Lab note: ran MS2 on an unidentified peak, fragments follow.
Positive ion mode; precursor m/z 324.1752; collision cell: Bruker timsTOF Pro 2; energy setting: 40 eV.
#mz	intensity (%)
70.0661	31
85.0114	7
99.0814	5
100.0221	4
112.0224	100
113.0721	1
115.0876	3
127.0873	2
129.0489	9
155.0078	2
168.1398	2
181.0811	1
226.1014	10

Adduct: [M+H]+
Formula: C16H25N3O2S
Smiles: Cc1ncsc1CNC(=O)C1CCCN1C(=O)CC(C)(C)C
